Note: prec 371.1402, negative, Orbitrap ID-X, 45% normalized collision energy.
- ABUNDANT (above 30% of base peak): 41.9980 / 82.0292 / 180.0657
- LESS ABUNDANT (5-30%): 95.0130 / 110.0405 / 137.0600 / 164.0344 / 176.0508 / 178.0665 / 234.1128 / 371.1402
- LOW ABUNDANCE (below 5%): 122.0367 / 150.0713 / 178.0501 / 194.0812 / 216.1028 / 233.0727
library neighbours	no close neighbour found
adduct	[M-H]-
candidate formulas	C14H30FN2O2PS2 (+1.2 ppm), C20H21FN2O4 (-2.8 ppm), C11H23F2N6O4P (-3.1 ppm), C18H20F4N2O2 (+3.7 ppm); 51 CHNOPSFCl formulas within 5 ppm
formula	C20H21FN2O4
fragments	180.0657 C9H10NO3-, 164.0344 C8H6NO3-, 137.0600 C8H9O2-, 82.0292 C4H4NO-, 41.9980 CNO-
diagnostic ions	41.9980 = cyanate
groups	amide; lactam; methoxy; benzene ring; aryl fluoride
smiles	COc1cc(OC)cc(C(=O)NCC2CC(=O)N(c3ccc(F)cc3)C2)c1
